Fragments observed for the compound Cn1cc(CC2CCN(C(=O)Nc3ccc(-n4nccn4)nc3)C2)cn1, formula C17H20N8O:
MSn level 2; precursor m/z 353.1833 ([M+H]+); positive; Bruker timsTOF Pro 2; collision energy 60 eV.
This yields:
1) 161.046:100
2) 134.035:67 <C6H4N3O+>
3) 119.024:34 <C6H3N2O+>
4) 106.040:29 <C5H4N3+>
5) 107.024:20
6) 188.057:18 <C8H6N5O+>
7) 91.030:13 <C5H3N2+>
8) 95.061:12 <C5H7N2+>
9) 79.030:5 <C4H3N2+>
10) 76.019:3 <C5H2N+>
11) 105.045:2 <C6H5N2+>
Ion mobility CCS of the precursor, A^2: 186.1
